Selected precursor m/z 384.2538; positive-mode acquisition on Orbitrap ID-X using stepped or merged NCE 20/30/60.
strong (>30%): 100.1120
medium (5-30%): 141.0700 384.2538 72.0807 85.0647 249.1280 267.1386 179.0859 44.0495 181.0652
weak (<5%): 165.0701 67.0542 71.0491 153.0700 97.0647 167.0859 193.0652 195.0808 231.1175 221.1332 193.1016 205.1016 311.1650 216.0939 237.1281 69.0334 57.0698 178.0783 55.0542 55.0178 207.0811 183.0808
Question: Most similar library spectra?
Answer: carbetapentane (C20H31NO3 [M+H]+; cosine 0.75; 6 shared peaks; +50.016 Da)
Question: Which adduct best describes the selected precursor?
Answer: [M+H]+
Question: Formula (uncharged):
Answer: C24H33NO3
Question: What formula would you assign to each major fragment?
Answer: 141.0700 C11H9+, 100.1120 C6H14N+, 72.0807 C4H10N+
Question: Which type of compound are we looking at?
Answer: Naphthalenes
Question: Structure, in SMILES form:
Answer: CCN(CC)CCOC(=O)C(Cc1cccc2ccccc12)CC1CCCO1
